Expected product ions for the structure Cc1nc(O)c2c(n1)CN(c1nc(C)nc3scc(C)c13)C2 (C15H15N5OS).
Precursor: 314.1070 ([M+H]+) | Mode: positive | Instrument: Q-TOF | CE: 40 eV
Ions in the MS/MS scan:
107.0609:46[C6H7N2+] 163.0328:94[C8H7N2S+] 165.0475:24[C8H9N2S+] 180.0589:35[C8H10N3S+] 227.0516:26 228.0595:100 245.0865:33 256.0535:39 269.0862:34 286.1123:31[C14H16N5S+] 297.0799:78[C15H13N4OS+] 314.1063:60[C15H16N5OS+]
